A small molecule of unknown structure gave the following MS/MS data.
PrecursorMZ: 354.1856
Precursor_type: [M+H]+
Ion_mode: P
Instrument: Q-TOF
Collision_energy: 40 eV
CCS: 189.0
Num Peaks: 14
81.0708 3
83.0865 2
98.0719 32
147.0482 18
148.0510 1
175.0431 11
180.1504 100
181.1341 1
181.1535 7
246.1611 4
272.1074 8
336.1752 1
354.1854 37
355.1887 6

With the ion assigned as [M+H]+, the free molecule has mass 354.1856 - 1.0073 = 353.1783.
Within 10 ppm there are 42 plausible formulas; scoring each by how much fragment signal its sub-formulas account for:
C17H25ClFN5 +0.2 ppm, 93%
C17H27N3O3S +2.9 ppm, 93%
C18H20FN7 +5.4 ppm, 93%
No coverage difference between C17H27N3O3S and C18H20FN7 was observed; formula = C17H27N3O3S (+2.9 ppm, RDBE 6).
Key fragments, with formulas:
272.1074 C11H18N3O3S+, loss of C6H10
246.1611 C14H20N3O+, loss of C3H8O2S
180.1504 C10H18N3+, loss of C7H10O3S
175.0431 C7H11O3S+, loss of C10H17N3
147.0482 C6H11O2S+, loss of C11H17N3O
98.0719 C4H8N3+, loss of C13H20O3S
81.0708 C6H9+, loss of C11H19N3O3S
Our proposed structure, Cn1nc(C2CCCCC2)cc1NC(=O)CC1CCCS(=O)(=O)C1, matches the formula C17H27N3O3S.
